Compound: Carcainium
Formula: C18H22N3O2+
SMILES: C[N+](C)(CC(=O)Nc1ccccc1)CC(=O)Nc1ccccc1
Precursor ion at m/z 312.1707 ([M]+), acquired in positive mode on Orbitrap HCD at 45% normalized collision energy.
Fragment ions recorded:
58.0652[100] = C3H8N+
106.0654[28] = C7H8N+
134.0604[3] = C8H8NO+
179.1186[8] = C10H15N2O+
